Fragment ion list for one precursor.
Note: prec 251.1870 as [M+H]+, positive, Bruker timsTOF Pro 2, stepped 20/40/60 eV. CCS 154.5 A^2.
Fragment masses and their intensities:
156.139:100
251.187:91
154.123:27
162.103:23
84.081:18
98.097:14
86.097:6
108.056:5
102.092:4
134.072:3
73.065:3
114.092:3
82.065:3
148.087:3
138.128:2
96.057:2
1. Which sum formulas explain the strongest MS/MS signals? 162.103 C9H12N3+, 156.139 C9H18NO+, 154.123 C9H16NO+, 108.056 C5H6N3+, 102.092 C5H12NO+, 98.097 C6H12N+, 86.097 C5H12N+, 84.081 C5H10N+
2. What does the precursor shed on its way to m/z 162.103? C4H11NO
3. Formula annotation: C13H22N4O
4. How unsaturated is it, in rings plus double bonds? 5
5. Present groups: alcohol, tertiary amine, aniline nitrogen, piperidine
6. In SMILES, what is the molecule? C1CN(CC(O)CC)CCC1Nc1cccnn1
